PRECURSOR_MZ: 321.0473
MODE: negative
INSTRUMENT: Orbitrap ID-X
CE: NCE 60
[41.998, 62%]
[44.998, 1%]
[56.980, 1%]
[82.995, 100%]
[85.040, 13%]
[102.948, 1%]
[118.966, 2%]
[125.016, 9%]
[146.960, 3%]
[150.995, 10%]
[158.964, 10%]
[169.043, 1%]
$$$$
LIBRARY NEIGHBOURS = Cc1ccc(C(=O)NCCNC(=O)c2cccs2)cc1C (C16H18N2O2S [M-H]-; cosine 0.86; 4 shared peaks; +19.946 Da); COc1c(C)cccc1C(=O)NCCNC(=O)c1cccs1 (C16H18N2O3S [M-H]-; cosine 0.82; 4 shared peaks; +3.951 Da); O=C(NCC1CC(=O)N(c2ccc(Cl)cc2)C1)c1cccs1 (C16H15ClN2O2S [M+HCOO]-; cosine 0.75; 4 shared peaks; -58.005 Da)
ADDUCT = [M-H]-
FORMULA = C15H15ClN2O2S
FRAGMENTS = 82.995 C4H3S-, 41.998 CNO-
GROUPS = amide, benzene ring, thiophene, aryl chloride
SMILES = O=C(Cc1ccc(Cl)cc1)NCCNC(=O)c1cccs1
